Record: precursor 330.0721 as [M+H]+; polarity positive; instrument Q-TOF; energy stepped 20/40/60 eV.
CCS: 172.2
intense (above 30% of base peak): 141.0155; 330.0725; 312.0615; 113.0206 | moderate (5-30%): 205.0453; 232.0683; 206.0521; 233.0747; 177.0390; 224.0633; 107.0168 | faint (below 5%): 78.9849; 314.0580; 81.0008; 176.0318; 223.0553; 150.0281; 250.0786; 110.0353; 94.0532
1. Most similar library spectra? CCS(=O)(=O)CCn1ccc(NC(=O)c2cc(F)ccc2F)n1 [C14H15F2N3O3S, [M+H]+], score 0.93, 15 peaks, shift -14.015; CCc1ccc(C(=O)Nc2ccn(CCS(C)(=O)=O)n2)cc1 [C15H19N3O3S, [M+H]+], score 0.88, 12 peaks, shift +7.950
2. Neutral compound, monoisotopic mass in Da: 329.0646
3. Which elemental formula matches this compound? C13H13F2N3O3S
4. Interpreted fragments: 312.0615 C13H12F2N3O2S+, 141.0155 C7H3F2O+, 113.0206 C6H3F2+
5. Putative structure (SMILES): CS(=O)(=O)CCn1ccc(NC(=O)c2ccc(F)c(F)c2)n1
